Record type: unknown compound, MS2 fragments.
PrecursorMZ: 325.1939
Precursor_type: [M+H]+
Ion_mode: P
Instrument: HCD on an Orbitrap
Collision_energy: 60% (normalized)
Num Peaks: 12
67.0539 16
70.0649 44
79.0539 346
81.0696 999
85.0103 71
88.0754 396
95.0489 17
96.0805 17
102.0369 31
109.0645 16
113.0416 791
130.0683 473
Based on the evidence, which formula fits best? C17H28N2O2S
2D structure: O=C(NCC1(N2CCOCC2)CCSCC1)C1CC=CCC1
